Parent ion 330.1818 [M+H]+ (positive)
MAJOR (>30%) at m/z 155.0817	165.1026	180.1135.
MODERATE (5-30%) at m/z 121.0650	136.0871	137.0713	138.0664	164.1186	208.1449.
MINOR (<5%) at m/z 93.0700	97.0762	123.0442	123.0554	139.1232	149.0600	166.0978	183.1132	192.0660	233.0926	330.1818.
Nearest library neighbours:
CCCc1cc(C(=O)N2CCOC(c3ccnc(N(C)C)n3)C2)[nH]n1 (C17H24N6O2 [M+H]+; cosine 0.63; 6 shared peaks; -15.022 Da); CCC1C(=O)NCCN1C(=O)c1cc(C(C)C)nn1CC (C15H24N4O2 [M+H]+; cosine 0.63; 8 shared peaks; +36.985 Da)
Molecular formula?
C18H23N3O3
What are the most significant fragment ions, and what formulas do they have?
180.1135 C9H14N3O+; 165.1026 C9H13N2O+; 136.0871 C7H10N3+
Structural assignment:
CCn1nc(C(C)C)cc1C(=O)N1CCOc2cc(O)ccc2C1
Which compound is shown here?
4-[1-ethyl-3-(propan-2-yl)-1H-pyrazole-5-carbonyl]-2,3,4,5-tetrahydro-1,4-benzoxazepin-8-ol
Instrument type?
Orbitrap ID-X
Collision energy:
45% (normalized)
